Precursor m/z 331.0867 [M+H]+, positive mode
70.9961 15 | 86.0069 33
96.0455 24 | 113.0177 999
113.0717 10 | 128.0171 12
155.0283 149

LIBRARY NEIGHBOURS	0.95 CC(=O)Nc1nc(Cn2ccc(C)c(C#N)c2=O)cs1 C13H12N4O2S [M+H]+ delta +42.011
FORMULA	C15H14N4O3S
PRECURSOR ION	C15H15N4O3S+
GROUPS	amide; benzene ring; thiazole
SMILES	CC(=O)Nc1nc(Cn2c(-c3ccccc3C)noc2=O)cs1
INSTRUMENT	Bruker timsTOF Pro 2
COLLISION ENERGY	40 eV
CCS	177.5
